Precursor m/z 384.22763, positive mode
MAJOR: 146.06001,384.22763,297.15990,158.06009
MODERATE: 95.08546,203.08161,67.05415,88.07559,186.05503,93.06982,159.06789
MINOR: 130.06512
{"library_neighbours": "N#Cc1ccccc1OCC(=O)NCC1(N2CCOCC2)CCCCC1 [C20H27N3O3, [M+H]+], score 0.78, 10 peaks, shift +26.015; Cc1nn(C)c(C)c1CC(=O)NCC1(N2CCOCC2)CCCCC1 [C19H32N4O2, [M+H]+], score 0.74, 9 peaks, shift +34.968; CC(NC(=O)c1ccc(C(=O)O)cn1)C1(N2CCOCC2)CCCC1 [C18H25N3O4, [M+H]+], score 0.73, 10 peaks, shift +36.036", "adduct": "[M+H]+", "formula": "C22H29N3O3", "groups": "amide, tertiary amine, benzene ring, pyridine, morpholine", "smiles": "O=C(Cn1ccc(=O)c2ccccc21)NCC1(N2CCOCC2)CCCCC1", "instrument": "Orbitrap ID-X, MSn scans merged into one pseudo-MS2", "collision_energy": "NCE 15/20/30/40/60 merged"}
